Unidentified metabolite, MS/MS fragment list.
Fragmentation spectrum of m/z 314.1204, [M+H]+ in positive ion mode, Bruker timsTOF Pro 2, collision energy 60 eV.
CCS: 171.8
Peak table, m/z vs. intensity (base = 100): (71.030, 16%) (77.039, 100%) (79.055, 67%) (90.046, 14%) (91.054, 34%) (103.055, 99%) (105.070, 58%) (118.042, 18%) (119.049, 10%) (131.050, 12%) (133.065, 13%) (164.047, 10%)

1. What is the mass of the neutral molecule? 313.1126
2. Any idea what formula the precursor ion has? C15H18F2NO4+
3. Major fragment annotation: 103.055 C8H7+, 79.055 C6H7+, 77.039 C6H5+
4. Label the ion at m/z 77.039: C6H5+
5. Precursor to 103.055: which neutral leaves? C7H11F2NO4
6. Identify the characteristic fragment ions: 91.054 = benzyl/tropylium; 77.039 = phenyl
7. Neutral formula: C15H17F2NO4
8. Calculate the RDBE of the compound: 7
9. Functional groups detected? carboxylic acid, amide, methoxy, benzene ring
10. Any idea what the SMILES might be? COc1cc(C(=O)O)ccc1CCNC(=O)C1C(C)C1(F)F
